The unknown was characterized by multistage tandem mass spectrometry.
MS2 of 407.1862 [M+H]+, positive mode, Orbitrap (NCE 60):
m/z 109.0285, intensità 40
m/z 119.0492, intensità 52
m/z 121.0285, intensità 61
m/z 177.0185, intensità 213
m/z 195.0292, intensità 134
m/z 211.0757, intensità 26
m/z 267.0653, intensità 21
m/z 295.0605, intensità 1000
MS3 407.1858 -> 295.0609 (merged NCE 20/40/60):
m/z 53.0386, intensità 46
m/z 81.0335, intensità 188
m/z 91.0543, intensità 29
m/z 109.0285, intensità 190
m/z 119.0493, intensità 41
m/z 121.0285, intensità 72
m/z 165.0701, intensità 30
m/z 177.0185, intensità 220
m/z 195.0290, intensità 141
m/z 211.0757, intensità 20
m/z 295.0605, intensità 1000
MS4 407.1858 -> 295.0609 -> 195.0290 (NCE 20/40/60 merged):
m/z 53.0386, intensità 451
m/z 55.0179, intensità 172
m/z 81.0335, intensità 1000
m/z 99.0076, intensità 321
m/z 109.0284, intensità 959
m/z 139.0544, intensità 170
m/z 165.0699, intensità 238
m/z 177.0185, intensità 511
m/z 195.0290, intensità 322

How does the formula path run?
C25H27O5+ -(C8H16)-> C17H11O5+
formula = C25H26O5
smiles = CC(C)=CCc1c(O)c(CC=C(C)C)c2occ(-c3ccc(O)cc3)c(=O)c2c1O
name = 6,8-diprenylgenistein
